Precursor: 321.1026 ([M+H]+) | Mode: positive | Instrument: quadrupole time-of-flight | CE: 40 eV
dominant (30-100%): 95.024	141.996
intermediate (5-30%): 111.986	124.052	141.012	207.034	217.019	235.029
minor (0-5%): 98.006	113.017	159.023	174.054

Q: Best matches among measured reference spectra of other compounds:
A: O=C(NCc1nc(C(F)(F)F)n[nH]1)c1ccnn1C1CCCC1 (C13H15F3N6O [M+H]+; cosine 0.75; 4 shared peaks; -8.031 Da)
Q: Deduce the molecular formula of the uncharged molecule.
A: C14H16N4O3S
Q: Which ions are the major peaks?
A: 235.029 C9H7N4O2S+; 141.996 C5H4NO2S+; 95.024 C4H3N2O+
Q: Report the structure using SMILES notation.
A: O=C(O)c1csc(CNC(=O)c2ccnn2C2CCCC2)n1
